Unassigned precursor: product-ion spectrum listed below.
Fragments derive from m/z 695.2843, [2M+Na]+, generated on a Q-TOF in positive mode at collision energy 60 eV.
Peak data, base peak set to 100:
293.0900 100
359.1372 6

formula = C20H20N2O3
smiles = O=C(CN1C(=O)C2C3C=CC(C3)C2C1=O)NCC1Cc2ccccc21
name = N-({bicyclo[4.2.0]octa-1,3,5-trien-7-yl}methyl)-2-{3,5-dioxo-4-azatricyclo[5.2.1.0,2,6]dec-8-en-4-yl}acetamide
